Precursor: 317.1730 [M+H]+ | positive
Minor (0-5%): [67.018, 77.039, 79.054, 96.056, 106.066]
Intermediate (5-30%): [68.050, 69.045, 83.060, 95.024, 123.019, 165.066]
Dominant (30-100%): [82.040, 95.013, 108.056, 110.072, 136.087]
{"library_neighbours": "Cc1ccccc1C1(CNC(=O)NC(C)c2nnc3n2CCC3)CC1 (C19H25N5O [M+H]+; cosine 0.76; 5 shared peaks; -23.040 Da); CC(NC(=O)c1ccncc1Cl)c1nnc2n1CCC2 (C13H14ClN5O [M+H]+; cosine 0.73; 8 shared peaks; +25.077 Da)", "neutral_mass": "316.1648", "formula": "C15H20N6O2", "fragments": "136.087 C7H10N3+; 110.072 C5H8N3+; 108.056 C5H6N3+", "smiles": "CCCn1nc(C(=O)NC(C)c2nnc3n2CCC3)ccc1=O", "instrument": "Bruker timsTOF Pro 2", "collision_energy": "60 eV", "ccs": "181.9"}
